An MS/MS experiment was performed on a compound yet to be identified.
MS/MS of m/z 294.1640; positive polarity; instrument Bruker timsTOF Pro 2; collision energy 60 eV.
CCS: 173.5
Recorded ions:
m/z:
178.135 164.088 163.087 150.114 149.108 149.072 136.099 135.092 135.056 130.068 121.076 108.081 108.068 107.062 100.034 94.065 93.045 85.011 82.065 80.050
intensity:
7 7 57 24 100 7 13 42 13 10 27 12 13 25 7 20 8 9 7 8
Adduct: [M+H]+
Formula: C15H23N3OS
Smiles: CSC1CCN(C(=O)c2c3c(nn2C)CCCC3)CC1
